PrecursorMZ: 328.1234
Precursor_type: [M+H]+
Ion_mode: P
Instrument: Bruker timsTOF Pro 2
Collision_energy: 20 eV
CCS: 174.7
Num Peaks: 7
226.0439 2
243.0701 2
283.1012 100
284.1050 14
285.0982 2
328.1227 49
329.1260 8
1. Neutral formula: C15H19ClFN3O2
2. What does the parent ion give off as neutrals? CH3NO (formamide (or NH3 + CO)) to 283.1012
3. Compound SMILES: CC(C)(C(N)=O)N1CCN(C(=O)c2c(F)cccc2Cl)CC1
